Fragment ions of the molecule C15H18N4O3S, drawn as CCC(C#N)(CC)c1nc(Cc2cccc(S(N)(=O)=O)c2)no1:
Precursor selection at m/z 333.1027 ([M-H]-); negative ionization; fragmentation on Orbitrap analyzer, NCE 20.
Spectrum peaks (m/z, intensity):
{"mz_values": [164.0825,193.0072,236.0131,333.1025], "intensity_values": [32.4,4.4,20.9,100.0], "assignment": ["C8H10N3O-","C8H5N2O2S-","C9H6N3O3S-","C15H17N4O3S-"]}
